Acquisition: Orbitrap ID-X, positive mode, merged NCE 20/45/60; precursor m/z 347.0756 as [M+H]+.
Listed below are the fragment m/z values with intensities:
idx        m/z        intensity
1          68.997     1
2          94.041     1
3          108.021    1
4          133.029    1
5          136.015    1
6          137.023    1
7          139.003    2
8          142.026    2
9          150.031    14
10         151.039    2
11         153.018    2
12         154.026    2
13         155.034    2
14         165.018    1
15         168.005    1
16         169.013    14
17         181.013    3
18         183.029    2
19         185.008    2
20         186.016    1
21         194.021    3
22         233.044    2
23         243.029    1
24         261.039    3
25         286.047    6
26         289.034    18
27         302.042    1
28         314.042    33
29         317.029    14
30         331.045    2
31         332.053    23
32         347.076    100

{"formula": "C17H14O8", "np_class": "Shikimates and Phenylpropanoids; Flavonoids; Flavones", "smiles": "COc1c(O)ccc(O)c1-c1cc(=O)c2c(O)cc(O)c(OC)c2o1", "name": "Ganhuangenin", "reported_from": "Scutellaria baicalensis, Scutellaria viscidula, among others"}
